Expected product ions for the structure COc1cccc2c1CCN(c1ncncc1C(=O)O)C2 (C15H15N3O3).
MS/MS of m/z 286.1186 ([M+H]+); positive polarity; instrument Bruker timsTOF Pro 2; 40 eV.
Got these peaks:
80.0372 8 C4H4N2+
81.0453 20 C4H5N2+
91.0547 9 C7H7+
96.0559 41 C4H6N3+
104.0622 8 C8H8+
108.0560 54 C5H6N3+
131.0494 17 C9H7O+
132.0572 100 C7H6N3+
147.0736 7
162.0914 14 C10H12NO+
226.0978 60 C13H12N3O+
242.1292 18 C14H16N3O+
Collision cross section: 169.2
